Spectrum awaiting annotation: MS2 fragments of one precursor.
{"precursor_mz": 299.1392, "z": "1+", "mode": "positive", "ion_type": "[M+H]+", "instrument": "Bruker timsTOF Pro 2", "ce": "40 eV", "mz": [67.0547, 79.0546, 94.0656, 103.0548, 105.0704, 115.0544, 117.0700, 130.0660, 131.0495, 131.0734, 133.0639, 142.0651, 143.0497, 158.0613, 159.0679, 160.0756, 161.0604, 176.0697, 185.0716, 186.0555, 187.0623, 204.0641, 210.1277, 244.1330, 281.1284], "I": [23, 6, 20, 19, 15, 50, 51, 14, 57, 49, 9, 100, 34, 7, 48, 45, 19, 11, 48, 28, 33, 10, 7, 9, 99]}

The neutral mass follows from [M+H]+ as 299.1392 - 1.0073 = 298.1319 Da.
Filtering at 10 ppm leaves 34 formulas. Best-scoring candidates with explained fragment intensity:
C8H20FN6O3P +0.2 ppm, 92%
C17H18N2O3 +0.6 ppm, 100%
C10H18N8OS -1.7 ppm, 89%
C10H15FN8O2 +5.8 ppm, 96%
C13H14N8O +9.6 ppm, 99%
Fragments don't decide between C17H18N2O3 and C13H14N8O here. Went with C17H18N2O3 (+0.6 ppm, RDBE 10).
Fragment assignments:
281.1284 C17H17N2O2+, loss of water (H2O)
185.0716 C11H9N2O+, loss of C6H10O2
160.0756 C10H10NO+, loss of C7H9NO2
159.0679 C10H9NO+, loss of C7H10NO2
142.0651 C10H8N+, loss of C7H11NO3
131.0734 C9H9N+, loss of C8H10NO3
131.0495 C9H7O+, loss of C8H12N2O2
117.0700 C9H9+, loss of C8H10N2O3
115.0544 C9H7+, loss of C8H12N2O3
Confirmed: N#CC1(C(=O)N2CCc3ccc(C(=O)O)cc3C2)CCCC1 (C17H18N2O3).
